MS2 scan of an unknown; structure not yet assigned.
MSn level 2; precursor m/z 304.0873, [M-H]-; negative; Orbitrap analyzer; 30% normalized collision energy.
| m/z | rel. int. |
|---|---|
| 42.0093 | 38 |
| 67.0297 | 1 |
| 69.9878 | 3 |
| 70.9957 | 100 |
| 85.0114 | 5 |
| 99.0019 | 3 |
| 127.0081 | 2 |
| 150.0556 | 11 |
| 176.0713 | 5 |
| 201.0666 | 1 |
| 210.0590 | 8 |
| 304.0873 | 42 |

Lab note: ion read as [M-H]-, so M = 304.0873 + 1.0073 = 305.0946 Da.
Mass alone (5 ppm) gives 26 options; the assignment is C13H15N5O2S, error -0.2 ppm, RDBE 9.
My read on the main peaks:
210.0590 C10H12NO2S-, loss of C3H2N4
176.0713 C10H10NO2-, loss of C3H4N4S
150.0556 C8H8NO2-, loss of C5H6N4S
85.0114 C4H5S-, loss of C9H9N5O2
70.9957 C3H3S-, loss of C10H11N5O2
Substructure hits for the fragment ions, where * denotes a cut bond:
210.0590 *SCCN(*)C(=O)c1ccc(OC)cc1
176.0713 *CCN(*)C(=O)c1ccc(OC)cc1
150.0556 *N(*)C(=O)c1ccc(OC)cc1
70.9957 *CCSC*
Structure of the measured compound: 4-(4-methoxybenzoyl)-3-(1H-1,2,3,4-tetrazol-5-yl)thiomorpholine, C13H15N5O2S, COc1ccc(C(=O)N2CCSCC2c2nn[nH]n2)cc1.
